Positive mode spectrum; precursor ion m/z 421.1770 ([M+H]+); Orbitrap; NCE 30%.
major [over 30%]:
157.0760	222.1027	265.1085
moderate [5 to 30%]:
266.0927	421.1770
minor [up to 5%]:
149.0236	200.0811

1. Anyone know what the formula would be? C25H20N6O
2. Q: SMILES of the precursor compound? Cn1cc(C=NNC(=O)c2nc(-c3ccccc3)n(-c3ccccc3)n2)c2ccccc21
